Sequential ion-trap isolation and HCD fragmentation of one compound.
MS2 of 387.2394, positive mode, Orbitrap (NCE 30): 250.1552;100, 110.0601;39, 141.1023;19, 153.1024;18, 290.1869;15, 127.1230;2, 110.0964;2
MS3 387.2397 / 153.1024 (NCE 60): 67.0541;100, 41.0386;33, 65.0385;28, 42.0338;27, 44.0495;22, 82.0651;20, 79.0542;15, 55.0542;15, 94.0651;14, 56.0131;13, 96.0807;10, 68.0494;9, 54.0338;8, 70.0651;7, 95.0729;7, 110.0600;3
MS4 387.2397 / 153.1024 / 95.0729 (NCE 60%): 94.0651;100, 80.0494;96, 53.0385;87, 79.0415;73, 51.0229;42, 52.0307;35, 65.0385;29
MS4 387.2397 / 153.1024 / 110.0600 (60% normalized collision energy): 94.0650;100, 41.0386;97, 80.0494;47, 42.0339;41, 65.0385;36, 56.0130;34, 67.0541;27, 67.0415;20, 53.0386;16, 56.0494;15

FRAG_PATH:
C21H31N4O3+, minus C13H18N2O2 gives C8H13N2O+, minus C2H4NO gives C6H9N+
C21H31N4O3+, minus C13H18N2O2 gives C8H13N2O+, minus C2H5N gives C6H8NO+
Fragmented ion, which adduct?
[M+H]+
Candidate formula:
C21H30N4O3
Output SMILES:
Cc1nc(CN2CCC(CNC(=O)NCc3cccc(CO)c3)CC2)oc1C
Proper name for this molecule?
3-({1-[(4,5-dimethyl-1,3-oxazol-2-yl)methyl]piperidin-4-yl}methyl)-1-{[3-(hydroxymethyl)phenyl]methyl}urea
